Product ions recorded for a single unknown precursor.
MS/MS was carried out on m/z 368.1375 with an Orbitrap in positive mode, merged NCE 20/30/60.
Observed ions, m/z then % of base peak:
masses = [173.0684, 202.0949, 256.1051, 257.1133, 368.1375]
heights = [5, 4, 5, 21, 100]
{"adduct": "[M+Na]+", "fragments": "256.1051 C12H15N3NaO2+, 202.0949 C9H13N3NaO+, 173.0684 C8H10N2NaO+", "formula": "C18H20FN3O3", "groups": "amide, benzene ring, aryl fluoride", "smiles": "Cc1ccc(=O)n(CC2CN(C(=O)C(C)Oc3ccccc3F)C2)n1"}
